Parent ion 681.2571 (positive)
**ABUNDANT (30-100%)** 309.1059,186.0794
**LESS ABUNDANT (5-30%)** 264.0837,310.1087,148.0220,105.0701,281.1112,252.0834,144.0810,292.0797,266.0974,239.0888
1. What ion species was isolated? [2M+H]+
2. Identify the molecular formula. C19H20N2O2S
3. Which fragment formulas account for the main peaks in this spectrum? 309.1059 C18H17N2OS+, 292.0797 C18H14NOS+, 281.1112 C17H17N2S+, 105.0701 C8H9+
4. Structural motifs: methoxy, thioether, benzene ring
5. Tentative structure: c1(COC)ccc(SCc2nnc(Cc3ccccc3C)o2)cc1
6. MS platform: Bruker timsTOF Pro 2
7. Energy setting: 60 eV
8. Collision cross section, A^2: 238.5
